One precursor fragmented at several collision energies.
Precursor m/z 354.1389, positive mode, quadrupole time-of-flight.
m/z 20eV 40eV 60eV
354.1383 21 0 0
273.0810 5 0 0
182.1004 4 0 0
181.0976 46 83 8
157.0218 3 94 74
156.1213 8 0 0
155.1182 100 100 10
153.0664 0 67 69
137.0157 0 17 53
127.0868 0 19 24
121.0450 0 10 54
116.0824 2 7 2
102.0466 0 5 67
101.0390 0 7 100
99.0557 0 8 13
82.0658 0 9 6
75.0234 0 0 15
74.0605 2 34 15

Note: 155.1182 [C8H15N2O+] is the top peak at low CE, replaced by 101.0390 [C8H5+] once the energy is high.
adduct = [M+H]+
formula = C17H21ClFN3O2
smiles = CC(NC(=O)N1CC(NC(=O)C2CCC2)C1)c1c(F)cccc1Cl
